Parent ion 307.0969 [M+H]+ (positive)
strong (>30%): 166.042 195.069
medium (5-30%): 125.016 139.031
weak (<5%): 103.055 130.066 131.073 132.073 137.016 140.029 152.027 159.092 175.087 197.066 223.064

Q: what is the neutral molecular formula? C14H15ClN4O2. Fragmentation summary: 195.069 C10H12ClN2+, 166.042 C9H9ClN+, 131.073 C9H9N+, 130.066 C9H8N+, 125.016 C7H6Cl+. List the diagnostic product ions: 125.016 = chlorobenzyl. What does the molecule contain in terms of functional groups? lactam; tertiary amine; benzene ring; piperazine; aryl chloride. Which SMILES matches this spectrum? Cc1noc(CN2CCNC(=O)C2c2ccccc2Cl)n1. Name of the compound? 3-(2-chlorophenyl)-4-[(3-methyl-1,2,4-oxadiazol-5-yl)methyl]piperazin-2-one. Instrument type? Bruker timsTOF Pro 2. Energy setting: 40 eV.
